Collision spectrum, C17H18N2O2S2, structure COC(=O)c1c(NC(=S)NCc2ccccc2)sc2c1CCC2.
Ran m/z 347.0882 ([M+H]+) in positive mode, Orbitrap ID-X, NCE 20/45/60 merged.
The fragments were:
(81.0445,0.08)
(91.0540,0.21) C7H7+
(95.0602,0.14)
(104.0619,0.11)
(123.0790,0.08)
(124.0868,0.06)
(150.1027,0.06)
(166.0321,1.00) C8H8NOS+
(182.9805,0.14) C7H5NOS2+
(198.0582,0.10) C9H12NO2S+
(347.0861,0.94) C17H19N2O2S2+
